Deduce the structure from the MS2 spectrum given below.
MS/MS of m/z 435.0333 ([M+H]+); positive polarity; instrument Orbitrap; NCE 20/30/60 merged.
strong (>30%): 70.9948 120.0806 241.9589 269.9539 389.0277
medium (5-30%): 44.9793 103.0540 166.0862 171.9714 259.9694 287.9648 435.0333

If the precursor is [M+H]+, then M = 435.0333 - 1.0073 = 434.0260 Da.
Filtering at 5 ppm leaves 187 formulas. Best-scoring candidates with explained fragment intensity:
C12H15F4N4O3PS2 +0.2 ppm, 100%
C14H13F2N4O6PS -0.3 ppm, 100%
C20H16Cl2N2O3S +0.4 ppm, 100%
C11H12ClFN10O2S2 +0.4 ppm, 100%
C15H13ClF2N4O5S -0.7 ppm, 100%
Equal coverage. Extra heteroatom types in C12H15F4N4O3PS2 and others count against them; C20H16Cl2N2O3S stands (+0.4 ppm, RDBE 13).
Product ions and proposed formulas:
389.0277 C19H15Cl2N2OS+, loss of formic acid (or H2O + CO) (CH2O2)
269.9539 C11H6Cl2NOS+, loss of C9H11NO2
241.9589 C10H6Cl2NS+, loss of C10H11NO3
166.0862 C9H12NO2+, loss of C11H5Cl2NOS
120.0806 C8H10N+, loss of C12H7Cl2NO3S; phenylalanine immonium
103.0540 C8H7+, loss of C12H10Cl2N2O3S
The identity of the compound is Clc1cccc(Cl)c1-c1nc(CC(=O)NC(Cc2ccccc2)C(=O)O)cs1, formula C20H16Cl2N2O3S.
